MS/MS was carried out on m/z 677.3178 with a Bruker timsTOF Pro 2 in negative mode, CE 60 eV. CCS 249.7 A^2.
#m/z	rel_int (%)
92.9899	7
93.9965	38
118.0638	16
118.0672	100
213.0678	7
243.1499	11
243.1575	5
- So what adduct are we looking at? [2M-H]-
- Molecular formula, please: C16H25N3O3S
- Which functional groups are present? sulfonamide; urea; benzene ring
- Predicted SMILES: CNS(=O)(=O)Cc1ccc(CNC(=O)NC2CCCCC2)cc1
